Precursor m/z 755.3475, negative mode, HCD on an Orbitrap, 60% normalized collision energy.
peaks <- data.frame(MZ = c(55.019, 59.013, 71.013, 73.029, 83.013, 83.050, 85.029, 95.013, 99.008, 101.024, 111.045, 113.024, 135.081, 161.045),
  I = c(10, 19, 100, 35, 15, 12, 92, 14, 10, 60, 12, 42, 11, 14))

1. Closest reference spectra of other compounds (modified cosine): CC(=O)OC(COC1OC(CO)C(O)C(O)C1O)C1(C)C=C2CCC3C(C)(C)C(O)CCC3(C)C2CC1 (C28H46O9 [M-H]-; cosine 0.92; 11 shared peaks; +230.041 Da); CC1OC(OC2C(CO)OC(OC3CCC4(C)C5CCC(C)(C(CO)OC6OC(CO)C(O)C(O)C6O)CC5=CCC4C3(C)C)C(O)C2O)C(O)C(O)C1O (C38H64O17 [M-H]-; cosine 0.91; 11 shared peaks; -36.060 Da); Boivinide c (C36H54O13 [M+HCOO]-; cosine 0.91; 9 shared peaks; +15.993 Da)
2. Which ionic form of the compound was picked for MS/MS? [M+HCOO]-
3. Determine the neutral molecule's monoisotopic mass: 710.3514
4. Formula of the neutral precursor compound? C36H54O14
5. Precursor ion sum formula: C37H55O16-
6. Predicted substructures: lactone, aldehyde, alcohol, methoxy, glycoside, steroid-type tetracycle
7. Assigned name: Strophanthin K
8. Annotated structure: COC1CC(OC2CCC3(C=O)C4CCC5(C)C(C6=CC(=O)OC6)CCC5(O)C4CCC3(O)C2)OC(C)C1OC1OC(CO)C(O)C(O)C1O
